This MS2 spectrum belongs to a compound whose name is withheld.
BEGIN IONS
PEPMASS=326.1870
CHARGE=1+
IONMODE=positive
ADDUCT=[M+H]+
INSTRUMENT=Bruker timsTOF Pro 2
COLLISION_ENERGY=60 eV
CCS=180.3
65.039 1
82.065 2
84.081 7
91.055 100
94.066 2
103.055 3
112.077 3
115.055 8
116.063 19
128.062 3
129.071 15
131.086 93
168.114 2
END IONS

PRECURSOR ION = C19H24N3O2+
DIAGNOSTIC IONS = 91.055 = benzyl/tropylium; 84.081 = tetrahydropyridinium (piperidine type)
FORMULA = C19H23N3O2
RDBE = 10
GROUPS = amide; benzene ring; piperidine
SMILES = C1CCC(C(=O)N2CCC(c3nc(C)no3)CC2)c2ccccc21
NAME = 4-(3-methyl-1,2,4-oxadiazol-5-yl)-1-(1,2,3,4-tetrahydronaphthalene-1-carbonyl)piperidine
